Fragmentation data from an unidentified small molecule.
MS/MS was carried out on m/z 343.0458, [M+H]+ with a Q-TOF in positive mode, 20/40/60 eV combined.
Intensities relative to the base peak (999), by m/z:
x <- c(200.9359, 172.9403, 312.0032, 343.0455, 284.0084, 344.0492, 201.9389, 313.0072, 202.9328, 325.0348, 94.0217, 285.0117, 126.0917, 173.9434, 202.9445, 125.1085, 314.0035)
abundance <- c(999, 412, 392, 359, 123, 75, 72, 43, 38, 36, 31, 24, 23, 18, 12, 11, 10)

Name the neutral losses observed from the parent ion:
CH5N (methylamine) to 312.0032
What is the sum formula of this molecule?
C14H16BrFN2O2
Groups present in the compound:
amide, benzene ring, piperidine, aryl fluoride, aryl bromide
Predicted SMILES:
CNC(=O)C1CCCN(C(=O)c2cc(F)cc(Br)c2)C1
